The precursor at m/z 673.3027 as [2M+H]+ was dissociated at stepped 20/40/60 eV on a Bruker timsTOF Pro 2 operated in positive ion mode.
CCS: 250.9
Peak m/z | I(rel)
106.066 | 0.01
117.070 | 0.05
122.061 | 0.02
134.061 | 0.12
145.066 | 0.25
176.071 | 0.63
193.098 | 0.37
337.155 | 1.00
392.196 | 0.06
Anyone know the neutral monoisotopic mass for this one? 336.1474. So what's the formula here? C20H20N2O3. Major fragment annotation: 337.155 C20H21N2O3+; 193.098 C10H13N2O2+; 176.071 C10H10NO2+; 145.066 C10H9O+; 134.061 C8H8NO+; 117.070 C9H9+. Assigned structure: CC(=O)NCc1ccc(C(=O)NCCc2cc3ccccc3o2)cc1. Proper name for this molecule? N-[2-(1-benzofuran-2-yl)ethyl]-4-(acetamidomethyl)benzamide.
